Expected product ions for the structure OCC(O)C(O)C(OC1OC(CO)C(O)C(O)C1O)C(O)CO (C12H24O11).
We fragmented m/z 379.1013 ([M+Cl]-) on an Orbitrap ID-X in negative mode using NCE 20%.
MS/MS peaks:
59.0133	3
71.0133	2
89.0238	10
101.0238	3
113.0239	3
119.0343	6
143.0344	3
161.0448	4
179.0552	21
343.1233	100
379.1000	9
